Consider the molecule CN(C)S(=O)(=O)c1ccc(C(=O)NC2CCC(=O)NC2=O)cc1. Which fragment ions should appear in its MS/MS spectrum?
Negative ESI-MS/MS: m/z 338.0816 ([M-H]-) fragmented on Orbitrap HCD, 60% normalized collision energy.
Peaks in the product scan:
41.998		100 (CNO-)
63.962		11 (O2S-)
82.029		55 (C4H4NO-)
108.012		32 (C2H6NO2S-)
110.024		9 (C5H4NO2-)
118.029		12 (C7H4NO-)
119.037		10 (C7H5NO-)
128.035		20
139.993		22
141.001		25 (C6H5O2S-)
159.068		11 (C10H9NO-)
230.069		21 (C12H10N2O3-)
